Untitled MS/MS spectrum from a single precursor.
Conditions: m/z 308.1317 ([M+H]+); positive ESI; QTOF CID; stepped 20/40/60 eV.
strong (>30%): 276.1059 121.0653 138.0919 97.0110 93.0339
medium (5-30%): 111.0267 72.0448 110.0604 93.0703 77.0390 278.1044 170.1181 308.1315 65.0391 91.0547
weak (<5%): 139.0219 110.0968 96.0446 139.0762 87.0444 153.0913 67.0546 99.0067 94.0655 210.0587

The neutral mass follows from [M+H]+ as 308.1317 - 1.0073 = 307.1244 Da.
There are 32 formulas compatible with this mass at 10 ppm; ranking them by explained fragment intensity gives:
C16H21NO3S +0.7 ppm, 98%
C10H22N5O2PS +4.0 ppm, 98%
C9H21N7OS2 -1.6 ppm, 96%
C11H22ClN5OS +3.5 ppm, 95%
Both C16H21NO3S and C10H22N5O2PS annotate the same product ions, yet the formula is C16H21NO3S (+0.7 ppm, RDBE 7).
Identify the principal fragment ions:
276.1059 C15H18NO2S+, loss of methanol (CH4O)
138.0919 C8H12NO+, loss of C8H10O2S
121.0653 C8H9O+, loss of C8H13NO2S
111.0267 C6H7S+, loss of C10H15NO3
97.0110 C5H5S+, loss of C11H17NO3
93.0339 C6H5O+, loss of C10H17NO2S
72.0448 C3H6NO+, loss of C13H16O2S
Likely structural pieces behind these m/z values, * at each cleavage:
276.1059 *C(=O)C1C2CCC(C2)C1NC(=O)CCc1ccsc1
121.0653 *C(=O)C1C2CCC(C2)C1*
111.0267 *CCc1ccsc1
97.0110 *Cc1ccsc1
Taken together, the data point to methyl 3-[3-(thiophen-3-yl)propanamido]bicyclo[2.2.1]heptane-2-carboxylate (C16H21NO3S; COC(=O)C1C2CCC(C2)C1NC(=O)CCc1ccsc1).
